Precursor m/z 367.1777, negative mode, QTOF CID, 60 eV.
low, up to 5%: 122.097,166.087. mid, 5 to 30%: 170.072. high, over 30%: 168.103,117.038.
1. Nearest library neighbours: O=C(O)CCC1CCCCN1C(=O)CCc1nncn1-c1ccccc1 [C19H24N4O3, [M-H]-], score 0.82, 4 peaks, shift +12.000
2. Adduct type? [M-H]-
3. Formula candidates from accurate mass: C20H24N4O3 (+0.4 ppm), C13H24N10OS (-1.5 ppm), C20H32O2S2 (+1.6 ppm), C11H29N8O2PS (-6.0 ppm), C16H20N10O (+7.7 ppm); 57 CHNOPSFCl formulas within 10 ppm
4. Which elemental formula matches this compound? C20H24N4O3
5. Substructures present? carboxylic acid, amide, benzene ring, pyrrolidine
6. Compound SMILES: C(Cc1nncn1-c1ccccc1)C(=O)N1C(C(=O)O)CC2CCCCC21
